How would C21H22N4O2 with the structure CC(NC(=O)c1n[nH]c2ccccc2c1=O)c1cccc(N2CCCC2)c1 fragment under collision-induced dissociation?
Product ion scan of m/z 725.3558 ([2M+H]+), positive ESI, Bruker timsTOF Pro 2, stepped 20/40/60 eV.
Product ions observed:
>30% | 174.128 [C12H16N+], 363.182 [C21H23N4O2+]
5-30% | 173.034 [C9H5N2O2+], 190.061 [C9H8N3O2+]
<5% | 345.172 [C21H21N4O+]
Ion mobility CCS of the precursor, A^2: 270.0
